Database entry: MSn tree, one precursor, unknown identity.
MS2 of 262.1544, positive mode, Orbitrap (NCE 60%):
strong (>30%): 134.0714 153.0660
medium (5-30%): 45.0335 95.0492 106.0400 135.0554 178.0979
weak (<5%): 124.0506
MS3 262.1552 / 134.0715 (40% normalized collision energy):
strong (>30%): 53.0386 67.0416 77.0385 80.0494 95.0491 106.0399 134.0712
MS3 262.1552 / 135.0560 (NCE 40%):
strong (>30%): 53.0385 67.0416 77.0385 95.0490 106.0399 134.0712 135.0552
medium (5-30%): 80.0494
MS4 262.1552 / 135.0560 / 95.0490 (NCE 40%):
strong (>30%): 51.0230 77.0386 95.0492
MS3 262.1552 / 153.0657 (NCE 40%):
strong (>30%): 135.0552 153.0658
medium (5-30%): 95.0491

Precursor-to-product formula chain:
C14H20N3O2+, minus C7H12O2 gives C7H8N3+
C14H20N3O2+, minus C7H13NO gives C7H7N2O+, minus CN2 gives C6H7O+
Q: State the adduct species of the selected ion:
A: [M+H]+
Q: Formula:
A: C14H19N3O2
Q: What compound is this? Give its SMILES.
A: O=C(c1n[nH]c2c1CCC2)N1CCOCC1C1CC1
